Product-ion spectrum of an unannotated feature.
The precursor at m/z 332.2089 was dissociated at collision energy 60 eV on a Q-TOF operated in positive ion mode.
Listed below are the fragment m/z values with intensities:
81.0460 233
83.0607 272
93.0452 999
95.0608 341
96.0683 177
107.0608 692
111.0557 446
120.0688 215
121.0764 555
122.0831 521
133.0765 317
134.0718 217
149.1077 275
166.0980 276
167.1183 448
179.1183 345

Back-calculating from [M+H]+, 332.2089 - 1.0073 yields a neutral mass of 331.2016 Da.
Note: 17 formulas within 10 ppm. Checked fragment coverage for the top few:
C17H25N5O2 +2.4 ppm, 100%
C12H23F2N9 -8.5 ppm, 93%
C15H24F3N5 +9.8 ppm, 93%
Most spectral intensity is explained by C17H25N5O2; it sits at +2.4 ppm with RDBE 8.
Major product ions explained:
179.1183 C10H15N2O+, loss of C7H11N3O
167.1183 C9H15N2O+, loss of C8H11N3O
133.0765 C8H9N2+, loss of C9H17N3O2
122.0831 C7H10N2+, loss of C10H16N3O2
121.0764 C7H9N2+, loss of C10H17N3O2
111.0557 C5H7N2O+, loss of C12H19N3O
107.0608 C6H7N2+, loss of C11H19N3O2
95.0608 C5H7N2+, loss of C12H19N3O2
93.0452 C5H5N2+, loss of C12H21N3O2
Cleaved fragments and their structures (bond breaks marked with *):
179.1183 *CC1CCCOC1c1nccn1C
167.1183 *C1CCCOC1c1nccn1C
111.0557 *OC(*)c1nccn1C
107.0608 *Cc1nc(*)cc(C)n1
Final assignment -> 2-(methoxymethyl)-6-methyl-N-{[(2R,3S)-2-(1-methyl-1H-imidazol-2-yl)oxan-3-yl]methyl}pyrimidin-4-amine, C17H25N5O2, COCc1nc(C)cc(NCC2CCCOC2c2nccn2C)n1
